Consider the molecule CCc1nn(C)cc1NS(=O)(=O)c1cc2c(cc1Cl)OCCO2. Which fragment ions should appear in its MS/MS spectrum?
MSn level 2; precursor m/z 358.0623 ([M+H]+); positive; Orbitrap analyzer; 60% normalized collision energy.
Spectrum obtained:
Big peaks: m/z 124.0865 [C6H10N3+]	110.0709 [C5H8N3+]	84.0678	70.0522	69.0444	56.0492	42.0337
Mid-size peaks: m/z 57.0571
